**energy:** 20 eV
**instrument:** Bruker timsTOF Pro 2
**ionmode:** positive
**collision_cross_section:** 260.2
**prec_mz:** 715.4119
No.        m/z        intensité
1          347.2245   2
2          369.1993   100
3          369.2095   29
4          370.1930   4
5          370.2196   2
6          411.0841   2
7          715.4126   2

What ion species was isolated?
[2M+Na]+
Formula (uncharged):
C17H26N6O2
PRECURSOR_FORMULA:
C34H52N12NaO4+
What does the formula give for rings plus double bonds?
8
